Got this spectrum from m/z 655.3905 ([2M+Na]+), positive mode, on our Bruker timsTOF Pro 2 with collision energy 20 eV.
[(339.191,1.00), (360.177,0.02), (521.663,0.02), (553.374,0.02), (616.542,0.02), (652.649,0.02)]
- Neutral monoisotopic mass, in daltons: 316.2012
- Formula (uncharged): C16H24N6O
